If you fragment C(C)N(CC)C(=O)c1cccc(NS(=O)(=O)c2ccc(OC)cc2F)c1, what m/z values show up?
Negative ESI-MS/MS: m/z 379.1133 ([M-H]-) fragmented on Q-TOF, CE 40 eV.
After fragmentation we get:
Small [≤ 5 %] at m/z 200.052, 180.046.
Medium [5–30 %] at m/z 202.042, 299.121, 229.090, 245.086, 181.053, 191.119, 150.048, 209.084.
Large [> 30 %] at m/z 260.110, 300.128, 280.121, 189.072, 379.113.
